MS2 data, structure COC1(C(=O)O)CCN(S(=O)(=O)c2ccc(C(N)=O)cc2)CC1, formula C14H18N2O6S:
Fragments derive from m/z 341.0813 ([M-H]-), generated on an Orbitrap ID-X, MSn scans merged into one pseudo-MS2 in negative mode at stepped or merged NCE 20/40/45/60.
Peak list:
m/z 341.081 = 721 <C14H17N2O6S->; 184.007 = 228 <C7H6NO3S->; 136.040 = 894; 120.045 = 604 <C7H6NO->; 118.030 = 502 <C7H4NO->; 93.035 = 999 <C6H5O->; 92.051 = 198 <C6H6N->; 41.998 = 363 <CNO->
